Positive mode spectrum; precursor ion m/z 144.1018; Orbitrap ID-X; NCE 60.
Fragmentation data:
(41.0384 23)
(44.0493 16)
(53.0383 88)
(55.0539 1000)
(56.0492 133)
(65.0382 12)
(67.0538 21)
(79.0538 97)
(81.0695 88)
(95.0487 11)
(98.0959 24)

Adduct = [M+H]+
Formula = C7H13NO2
Precursor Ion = C7H14NO2+
Fragments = 81.0695 C6H9+; 79.0538 C6H7+; 56.0492 C3H6N+; 55.0539 C4H7+; 53.0383 C4H5+
Groups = carboxylic acid, primary amine
Smiles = NC(CC1CCC1)C(=O)O
